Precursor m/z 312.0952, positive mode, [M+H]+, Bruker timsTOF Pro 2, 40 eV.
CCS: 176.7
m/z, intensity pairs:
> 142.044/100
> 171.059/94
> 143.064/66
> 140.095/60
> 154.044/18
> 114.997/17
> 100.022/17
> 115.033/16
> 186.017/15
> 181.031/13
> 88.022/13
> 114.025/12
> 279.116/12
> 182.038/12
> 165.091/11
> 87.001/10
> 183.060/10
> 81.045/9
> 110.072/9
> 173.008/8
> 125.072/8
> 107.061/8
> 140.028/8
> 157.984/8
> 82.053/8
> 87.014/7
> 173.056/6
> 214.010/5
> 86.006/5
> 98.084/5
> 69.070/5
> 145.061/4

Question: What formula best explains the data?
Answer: C12H17N5OS2
Question: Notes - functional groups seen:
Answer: thioether
Question: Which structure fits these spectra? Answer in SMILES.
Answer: CC(C)(C)c1nnc(CSc2nnc(NC3CC3)s2)o1
